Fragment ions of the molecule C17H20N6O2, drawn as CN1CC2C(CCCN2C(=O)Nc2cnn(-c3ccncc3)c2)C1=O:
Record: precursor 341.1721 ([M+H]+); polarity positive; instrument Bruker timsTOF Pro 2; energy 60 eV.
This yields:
78.0343:4[C5H4N+] 79.0422:19[C5H5N+] 104.0499:4[C7H6N+] 105.0451:21[C6H5N2+] 118.0529:3[C7H6N2+] 119.0608:7[C7H7N2+] 131.0607:40 132.0560:100[C7H6N3+] 144.0558:6[C8H6N3+] 159.0670:30[C8H7N4+] 160.0509:5[C8H6N3O+] 187.0619:65[C9H7N4O+]
Ion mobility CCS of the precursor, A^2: 186.8
